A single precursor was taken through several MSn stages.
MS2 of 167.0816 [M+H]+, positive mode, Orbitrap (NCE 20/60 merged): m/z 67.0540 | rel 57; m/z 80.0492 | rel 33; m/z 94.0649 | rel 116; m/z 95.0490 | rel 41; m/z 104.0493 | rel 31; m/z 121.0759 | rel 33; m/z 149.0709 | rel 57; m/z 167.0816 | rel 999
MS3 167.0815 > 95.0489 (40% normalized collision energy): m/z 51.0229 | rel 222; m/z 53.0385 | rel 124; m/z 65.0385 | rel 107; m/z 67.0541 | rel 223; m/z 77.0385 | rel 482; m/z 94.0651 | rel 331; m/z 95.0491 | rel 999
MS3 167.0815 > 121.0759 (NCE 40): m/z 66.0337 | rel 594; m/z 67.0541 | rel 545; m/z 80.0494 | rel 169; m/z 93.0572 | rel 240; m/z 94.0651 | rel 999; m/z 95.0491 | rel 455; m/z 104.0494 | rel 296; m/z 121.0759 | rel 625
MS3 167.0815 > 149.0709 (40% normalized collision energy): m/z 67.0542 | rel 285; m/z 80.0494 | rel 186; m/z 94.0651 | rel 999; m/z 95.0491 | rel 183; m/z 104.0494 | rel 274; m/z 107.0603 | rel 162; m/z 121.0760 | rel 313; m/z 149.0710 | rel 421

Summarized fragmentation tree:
C8H11N2O2+ -(CH2O2)-> C7H9N2+
C8H11N2O2+ -(H2O)-> C8H9N2O+
FORMULA: C8H10N2O2
SMILES: O=C(O)c1ncn2c1CCCC2
